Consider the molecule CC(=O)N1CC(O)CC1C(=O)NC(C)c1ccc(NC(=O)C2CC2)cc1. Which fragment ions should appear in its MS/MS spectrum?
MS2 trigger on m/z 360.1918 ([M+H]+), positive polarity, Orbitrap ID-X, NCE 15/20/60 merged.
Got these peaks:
LARGE (30-100%): 120.0803 [C8H10N+] 188.1070 [C12H14NO+]
MEDIUM (5-30%): 69.0332 [C4H5O+]
SMALL (0-5%): 86.0596 [C4H8NO+]
